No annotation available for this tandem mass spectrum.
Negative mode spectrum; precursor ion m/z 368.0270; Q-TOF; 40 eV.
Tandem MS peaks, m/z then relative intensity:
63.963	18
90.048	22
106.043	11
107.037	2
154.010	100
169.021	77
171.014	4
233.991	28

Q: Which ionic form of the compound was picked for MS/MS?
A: [M-H]-
Q: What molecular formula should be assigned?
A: C15H15NO6S2
Q: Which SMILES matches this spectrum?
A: CS(=O)(=O)c1ccc(S(=O)(=O)NCc2ccc(C(=O)O)cc2)cc1
